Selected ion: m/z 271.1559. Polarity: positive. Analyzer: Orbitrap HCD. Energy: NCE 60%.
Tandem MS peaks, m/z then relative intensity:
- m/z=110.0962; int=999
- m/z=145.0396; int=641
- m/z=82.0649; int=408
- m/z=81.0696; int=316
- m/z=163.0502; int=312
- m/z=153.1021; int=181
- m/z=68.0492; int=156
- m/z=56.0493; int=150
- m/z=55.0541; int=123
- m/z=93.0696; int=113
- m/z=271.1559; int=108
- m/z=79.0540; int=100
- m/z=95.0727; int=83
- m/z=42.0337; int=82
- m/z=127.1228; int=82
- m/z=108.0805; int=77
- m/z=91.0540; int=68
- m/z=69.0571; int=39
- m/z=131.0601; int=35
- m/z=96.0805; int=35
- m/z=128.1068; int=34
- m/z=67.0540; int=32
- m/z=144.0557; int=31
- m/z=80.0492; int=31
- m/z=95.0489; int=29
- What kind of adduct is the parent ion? [M+H]+
- Monoisotopic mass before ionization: 270.1481
- State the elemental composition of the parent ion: C15H19N4O+
- Which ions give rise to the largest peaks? 153.1021 C8H13N2O+, 145.0396 C8H5N2O+, 110.0962 C7H12N+, 82.0649 C5H8N+, 81.0696 C6H9+
- Ion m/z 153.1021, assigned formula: C8H13N2O+
- Neutral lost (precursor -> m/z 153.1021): C7H6N2
- Based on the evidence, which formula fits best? C15H18N4O
- Note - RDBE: 9
- Likely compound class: Benzopyrazoles
- Detected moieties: amide; tertiary amine; benzene ring; piperidine; pyrazole
- Give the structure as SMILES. O=C(NC1CN2CCC1CC2)c1n[nH]c2ccccc12
- Identify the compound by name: Facinicline
